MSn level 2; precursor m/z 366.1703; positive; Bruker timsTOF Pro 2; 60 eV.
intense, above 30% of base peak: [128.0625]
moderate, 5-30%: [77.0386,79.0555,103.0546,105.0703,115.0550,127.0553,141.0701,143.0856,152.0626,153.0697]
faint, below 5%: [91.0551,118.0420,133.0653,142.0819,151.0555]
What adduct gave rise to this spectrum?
[M+H]+
Formula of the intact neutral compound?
C22H23NO4
State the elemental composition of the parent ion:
C22H24NO4+
What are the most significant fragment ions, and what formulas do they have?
153.0697 C12H9+; 152.0626 C12H8+; 143.0856 C11H11+; 128.0625 C10H8+; 127.0553 C10H7+; 115.0550 C9H7+; 105.0703 C8H9+; 77.0386 C6H5+
Diagnostic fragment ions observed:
77.0386 = phenyl
SMILES:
COc1cc(C(=O)O)ccc1CCNC(=O)C1CC12CCc1ccccc12
